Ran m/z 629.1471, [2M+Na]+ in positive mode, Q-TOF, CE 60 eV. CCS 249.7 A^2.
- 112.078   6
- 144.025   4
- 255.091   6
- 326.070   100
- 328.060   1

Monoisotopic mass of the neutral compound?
303.0790
Predicted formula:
C13H13N5O2S
Resolved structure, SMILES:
Cn1cc(C#N)c(NC(=O)c2csc(C3CCCO3)n2)n1
